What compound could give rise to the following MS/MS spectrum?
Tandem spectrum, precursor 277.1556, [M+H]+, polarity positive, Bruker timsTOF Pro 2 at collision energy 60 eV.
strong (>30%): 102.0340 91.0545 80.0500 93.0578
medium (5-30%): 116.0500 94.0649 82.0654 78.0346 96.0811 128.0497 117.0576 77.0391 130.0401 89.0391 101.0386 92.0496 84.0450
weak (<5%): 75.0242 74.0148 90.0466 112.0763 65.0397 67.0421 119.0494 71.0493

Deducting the [M+H]+ adduct from the precursor gives 277.1556 - 1.0073 = 276.1483 Da.
Elemental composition C15H20N2O3 (+3.4 ppm, RDBE 7), picked from 15 formulas within 10 ppm.
Key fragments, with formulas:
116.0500 C8H6N+, loss of C7H15NO3
102.0340 C7H4N+, loss of C8H17NO3
94.0649 C6H8N+, loss of C9H13NO3
93.0578 C6H7N+, loss of C9H14NO3
91.0545 C7H7+, loss of C8H14N2O3
82.0654 C5H8N+, loss of C10H13NO3
80.0500 C5H6N+, loss of C10H15NO3
Candidate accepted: COC1CN(CCOc2cccc(C#N)c2)CC1OC, C15H20N2O3.
